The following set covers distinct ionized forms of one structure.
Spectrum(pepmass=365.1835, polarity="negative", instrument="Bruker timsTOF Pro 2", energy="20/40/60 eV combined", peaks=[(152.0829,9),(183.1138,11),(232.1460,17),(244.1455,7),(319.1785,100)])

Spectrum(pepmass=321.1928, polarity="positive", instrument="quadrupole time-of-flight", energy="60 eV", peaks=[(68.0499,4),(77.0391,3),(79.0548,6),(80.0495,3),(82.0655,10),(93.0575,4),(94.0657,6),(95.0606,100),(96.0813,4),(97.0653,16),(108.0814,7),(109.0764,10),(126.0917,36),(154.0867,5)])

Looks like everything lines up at 320.1853 from 365.1835 as [M+HCOO]-, 320.1855 from 321.1928 as [M+H]+ neutral.
formula: C16H24N4O3
fragments: from the [M+H]+ precursor, 126.0917 C7H12NO+, 109.0764 C6H9N2+, 97.0653 C6H9O+, 95.0606 C5H7N2+, 82.0655 C5H8N+
smiles: CNC(=O)C12CCOCC1CN(C(=O)CCc1ccnn1C)C2
